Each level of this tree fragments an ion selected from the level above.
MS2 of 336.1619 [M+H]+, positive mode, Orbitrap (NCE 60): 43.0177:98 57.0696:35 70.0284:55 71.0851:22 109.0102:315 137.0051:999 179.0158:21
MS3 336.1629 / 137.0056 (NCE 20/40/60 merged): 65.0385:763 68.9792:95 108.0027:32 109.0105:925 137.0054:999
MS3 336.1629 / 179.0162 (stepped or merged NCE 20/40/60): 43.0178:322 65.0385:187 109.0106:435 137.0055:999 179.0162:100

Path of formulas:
C18H26NO3S+, minus C11H21NO2 gives C7H5OS+
C18H26NO3S+, minus C9H19NO gives C9H7O2S+
formula: C18H25NO3S
smiles: CCCCC(CC)CN1C(=O)C(O)=C(C(C)=O)C1c1cccs1
